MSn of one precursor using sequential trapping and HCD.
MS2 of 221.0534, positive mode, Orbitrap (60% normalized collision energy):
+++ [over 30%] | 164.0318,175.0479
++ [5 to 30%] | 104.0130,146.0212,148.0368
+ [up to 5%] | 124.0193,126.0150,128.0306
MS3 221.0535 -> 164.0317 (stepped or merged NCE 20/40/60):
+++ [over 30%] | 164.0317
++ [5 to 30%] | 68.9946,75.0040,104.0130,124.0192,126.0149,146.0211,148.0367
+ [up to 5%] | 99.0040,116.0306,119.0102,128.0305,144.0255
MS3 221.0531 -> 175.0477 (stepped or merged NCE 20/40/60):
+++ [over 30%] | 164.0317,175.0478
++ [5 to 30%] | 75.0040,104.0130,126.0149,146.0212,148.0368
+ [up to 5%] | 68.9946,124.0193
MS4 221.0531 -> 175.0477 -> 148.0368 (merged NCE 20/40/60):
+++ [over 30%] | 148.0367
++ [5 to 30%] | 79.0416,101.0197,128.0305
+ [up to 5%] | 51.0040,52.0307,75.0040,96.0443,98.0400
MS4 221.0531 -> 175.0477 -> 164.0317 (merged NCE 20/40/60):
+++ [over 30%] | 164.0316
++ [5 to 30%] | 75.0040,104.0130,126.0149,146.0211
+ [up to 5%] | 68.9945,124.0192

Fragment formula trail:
C8H8F3N2O2+ -(C2H3NO)-> C6H5F3NO+
C8H8F3N2O2+ -(CH2O2)-> C7H6F3N2+ -(CHN)-> C6H5F3N+
ADDUCT: [M+H]+
FORMULA: C8H7F3N2O2
SMILES: O=C(O)CNc1ccc(C(F)(F)F)cn1
